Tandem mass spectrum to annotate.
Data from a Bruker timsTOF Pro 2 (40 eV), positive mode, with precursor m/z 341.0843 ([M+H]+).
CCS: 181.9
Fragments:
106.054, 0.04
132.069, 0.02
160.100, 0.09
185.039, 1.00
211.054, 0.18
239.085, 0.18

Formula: C14H17ClN4O2S
Groups: aniline nitrogen, pyridine, piperidine, pyrazole, aryl chloride
Smiles: CS(=O)(=O)c1ccc(N2CCC(n3cc(Cl)cn3)CC2)nc1
